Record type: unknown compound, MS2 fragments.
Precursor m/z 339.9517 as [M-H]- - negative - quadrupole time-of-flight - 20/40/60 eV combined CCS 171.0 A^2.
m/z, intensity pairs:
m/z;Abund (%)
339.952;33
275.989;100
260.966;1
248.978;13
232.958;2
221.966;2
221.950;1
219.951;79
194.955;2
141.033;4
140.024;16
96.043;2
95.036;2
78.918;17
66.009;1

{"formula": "C10H8BrN5O2S", "smiles": "Cn1ncnc1NS(=O)(=O)c1cccc(Br)c1C#N"}
